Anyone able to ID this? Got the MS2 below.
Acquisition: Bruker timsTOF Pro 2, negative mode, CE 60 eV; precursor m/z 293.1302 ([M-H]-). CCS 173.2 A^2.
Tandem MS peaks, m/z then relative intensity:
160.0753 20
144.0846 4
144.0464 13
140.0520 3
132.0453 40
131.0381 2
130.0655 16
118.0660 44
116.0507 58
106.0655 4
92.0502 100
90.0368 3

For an [M-H]- ion, the uncharged species has mass 293.1302 + 1.0073 = 294.1375 Da.
Taking C18H18N2O2 from the 24 candidates at 10 ppm (+2.2 ppm error, RDBE 11).
Peak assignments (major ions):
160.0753 C10H10NO-, loss of C8H7NO
132.0453 C8H6NO-, loss of C10H11NO
118.0660 C8H8N-, loss of C10H9NO2
116.0507 C8H6N-, loss of C10H11NO2
92.0502 C6H6N-, loss of C12H11NO2
Each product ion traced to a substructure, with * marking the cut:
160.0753 *N1C(=O)CCCc2ccccc21
132.0453 *CC(=O)Nc1ccccc1
92.0502 *Nc1ccccc1
All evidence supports C18H18N2O2 with the connectivity O=C(CN1C(=O)CCCc2ccccc21)Nc1ccccc1.
